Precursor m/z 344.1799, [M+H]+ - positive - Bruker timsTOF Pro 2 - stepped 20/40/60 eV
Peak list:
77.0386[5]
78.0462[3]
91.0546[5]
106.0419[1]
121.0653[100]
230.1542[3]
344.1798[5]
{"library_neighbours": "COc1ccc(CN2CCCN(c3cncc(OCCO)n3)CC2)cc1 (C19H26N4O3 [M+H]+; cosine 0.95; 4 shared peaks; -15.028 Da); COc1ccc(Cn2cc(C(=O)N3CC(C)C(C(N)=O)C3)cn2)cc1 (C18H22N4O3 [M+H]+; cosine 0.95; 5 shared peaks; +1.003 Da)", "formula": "C19H25N3OS", "fragments": "121.0653 C8H9O+, 91.0546 C7H7+, 78.0462 C6H6+, 77.0386 C6H5+", "smiles": "COc1ccc(CN(Cc2nccs2)C2CC23CCNCC3)cc1"}
